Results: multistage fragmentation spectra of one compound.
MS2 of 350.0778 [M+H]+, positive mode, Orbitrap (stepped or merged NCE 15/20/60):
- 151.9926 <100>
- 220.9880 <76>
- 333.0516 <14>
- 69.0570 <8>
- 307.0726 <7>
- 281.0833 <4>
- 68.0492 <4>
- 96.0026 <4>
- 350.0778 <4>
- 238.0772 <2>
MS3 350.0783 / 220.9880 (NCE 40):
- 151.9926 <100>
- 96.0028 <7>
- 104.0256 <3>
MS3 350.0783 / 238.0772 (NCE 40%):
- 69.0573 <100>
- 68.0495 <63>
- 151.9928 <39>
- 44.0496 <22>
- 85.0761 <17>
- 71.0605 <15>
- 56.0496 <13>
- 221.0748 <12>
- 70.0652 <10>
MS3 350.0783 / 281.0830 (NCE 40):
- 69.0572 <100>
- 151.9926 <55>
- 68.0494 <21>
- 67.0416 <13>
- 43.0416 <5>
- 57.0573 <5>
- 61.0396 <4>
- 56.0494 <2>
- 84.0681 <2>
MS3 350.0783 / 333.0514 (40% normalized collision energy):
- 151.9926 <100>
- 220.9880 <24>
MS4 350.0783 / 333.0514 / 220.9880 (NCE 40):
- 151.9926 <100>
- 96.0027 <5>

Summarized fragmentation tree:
C13H15F3N3O3S+, minus C5H11N3O gives C8H4F3O2S+
C13H15F3N3O3S+, minus C2HF3NO gives C11H14N2O2S+
C13H15F3N3O3S+, minus CF3 gives C12H15N3O3S+
C13H15F3N3O3S+, minus H3N gives C13H12F3N2O3S+, minus C5H8N2O gives C8H4F3O2S+
formula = C13H14F3N3O3S
smiles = C1CN(C(=O)c2ccccc2[S+]([O-])C(F)(F)F)CC1NC(N)=O
